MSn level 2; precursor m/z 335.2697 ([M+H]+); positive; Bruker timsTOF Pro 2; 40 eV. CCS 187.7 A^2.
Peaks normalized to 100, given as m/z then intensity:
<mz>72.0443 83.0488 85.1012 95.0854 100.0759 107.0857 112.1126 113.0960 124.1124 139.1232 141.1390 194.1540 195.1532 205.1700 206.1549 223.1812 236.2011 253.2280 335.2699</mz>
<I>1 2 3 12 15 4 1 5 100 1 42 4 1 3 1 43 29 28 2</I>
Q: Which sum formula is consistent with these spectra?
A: C20H34N2O2
Q: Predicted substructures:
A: amide; pyrrolidine
Q: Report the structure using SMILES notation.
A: CC(C)(C)CCC(=O)N1CC2CCC(NC(=O)C3CCC3)CC2C1
